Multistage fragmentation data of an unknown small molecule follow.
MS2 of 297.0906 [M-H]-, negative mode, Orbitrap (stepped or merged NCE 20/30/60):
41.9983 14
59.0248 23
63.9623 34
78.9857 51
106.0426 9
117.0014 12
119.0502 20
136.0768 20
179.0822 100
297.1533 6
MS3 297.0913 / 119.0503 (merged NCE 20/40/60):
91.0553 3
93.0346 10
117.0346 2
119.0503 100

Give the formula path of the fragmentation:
C13H17N2O4S-, minus C5H10N2O3S gives C8H7O-
Empirical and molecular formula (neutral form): C13H18N2O4S. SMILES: O=C(NCCc1ccc(O)cc1)NC1CCS(=O)(=O)C1.
